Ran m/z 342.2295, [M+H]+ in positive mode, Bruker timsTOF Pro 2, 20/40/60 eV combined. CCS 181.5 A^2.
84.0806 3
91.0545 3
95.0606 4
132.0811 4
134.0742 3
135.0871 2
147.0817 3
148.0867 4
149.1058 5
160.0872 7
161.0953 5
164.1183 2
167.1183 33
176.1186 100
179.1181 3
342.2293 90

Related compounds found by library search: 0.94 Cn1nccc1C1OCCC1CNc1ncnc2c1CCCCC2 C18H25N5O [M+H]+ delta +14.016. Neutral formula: C19H27N5O. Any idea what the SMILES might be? Cn1nccc1C1OCCCC1CNc1ncnc2c1CCCCC2.
